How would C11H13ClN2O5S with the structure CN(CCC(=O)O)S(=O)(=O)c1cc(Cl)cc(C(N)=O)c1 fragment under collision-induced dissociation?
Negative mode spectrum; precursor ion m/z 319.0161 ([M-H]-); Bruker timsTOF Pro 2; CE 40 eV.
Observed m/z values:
strong (>30%): 203.989 [C7H7ClNO2S-]
medium (5-30%): 246.995 [C8H8ClN2O3S-] 140.027
weak (<5%): 183.033 93.996 [CH4NO2S-]
CCS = 162.1
